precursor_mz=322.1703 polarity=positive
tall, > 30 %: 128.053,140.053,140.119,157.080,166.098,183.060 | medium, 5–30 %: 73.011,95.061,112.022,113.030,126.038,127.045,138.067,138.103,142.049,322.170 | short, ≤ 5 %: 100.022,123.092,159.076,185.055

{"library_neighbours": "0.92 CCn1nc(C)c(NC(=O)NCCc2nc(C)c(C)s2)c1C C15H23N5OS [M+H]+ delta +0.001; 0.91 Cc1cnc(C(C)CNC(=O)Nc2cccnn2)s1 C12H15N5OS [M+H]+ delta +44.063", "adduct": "[M+H]+", "neutral_mass": "321.1623", "formula": "C15H23N5OS", "smiles": "CCn1nc(C)c(NC(=O)NCC(C)c2nc(C)cs2)c1C", "instrument": "Bruker timsTOF Pro 2", "collision_energy": "20/40/60 eV combined", "ccs": "178.3"}
